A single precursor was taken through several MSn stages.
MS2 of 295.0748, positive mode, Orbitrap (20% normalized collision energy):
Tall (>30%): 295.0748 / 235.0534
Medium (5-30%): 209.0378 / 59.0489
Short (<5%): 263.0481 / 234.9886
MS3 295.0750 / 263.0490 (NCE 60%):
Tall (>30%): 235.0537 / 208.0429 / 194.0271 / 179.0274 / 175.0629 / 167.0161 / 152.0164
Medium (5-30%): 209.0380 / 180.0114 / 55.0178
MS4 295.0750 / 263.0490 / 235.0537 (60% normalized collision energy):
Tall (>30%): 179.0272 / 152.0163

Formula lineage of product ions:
C13H15N2O4S+, minus CH4O gives C12H11N2O3S+, minus CO gives C11H11N2O2S+
ADDUCT	[M+H]+
FORMULA	C13H14N2O4S
SMILES	COC(C)C(=O)Nc1nc2cc3c(cc2s1)OCCO3
